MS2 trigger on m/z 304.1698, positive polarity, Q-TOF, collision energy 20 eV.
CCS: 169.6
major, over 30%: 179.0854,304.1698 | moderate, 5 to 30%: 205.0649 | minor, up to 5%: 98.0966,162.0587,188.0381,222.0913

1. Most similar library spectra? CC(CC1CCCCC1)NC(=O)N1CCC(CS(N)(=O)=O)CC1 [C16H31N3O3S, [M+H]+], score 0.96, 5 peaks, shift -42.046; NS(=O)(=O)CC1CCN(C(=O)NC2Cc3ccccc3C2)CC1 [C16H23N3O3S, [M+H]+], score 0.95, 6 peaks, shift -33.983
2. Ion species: [M+H]+
3. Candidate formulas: C13H25N3O3S (+2.8 ppm), C9H24F2N5O2P (-3.4 ppm), C10H23F2N3O5 (+6.4 ppm); 19 CHNOPSFCl formulas within 10 ppm
4. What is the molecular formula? C13H25N3O3S
5. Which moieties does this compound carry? sulfonamide, urea, piperidine
6. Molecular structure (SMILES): CC1CCC(NC(=O)N2CCC(CS(N)(=O)=O)CC2)C1
